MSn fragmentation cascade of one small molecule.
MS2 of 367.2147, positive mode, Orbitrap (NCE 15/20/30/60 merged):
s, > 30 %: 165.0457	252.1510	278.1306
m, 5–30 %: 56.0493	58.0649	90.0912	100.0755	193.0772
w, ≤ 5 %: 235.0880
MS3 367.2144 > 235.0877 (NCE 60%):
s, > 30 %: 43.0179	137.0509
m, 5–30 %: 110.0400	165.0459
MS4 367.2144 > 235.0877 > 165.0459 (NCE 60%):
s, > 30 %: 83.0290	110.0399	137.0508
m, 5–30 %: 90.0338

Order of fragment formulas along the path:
C18H28FN4O3+ -(C6H16N2O)-> C12H12FN2O2+ -(C4H6O)-> C8H6FN2O+
Which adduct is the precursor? [M+H]+. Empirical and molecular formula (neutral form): C18H27FN4O3. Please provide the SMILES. CC(=O)N1CCCN(c2ccc(F)cc2NC(=O)NC(C)(C)CO)CC1.
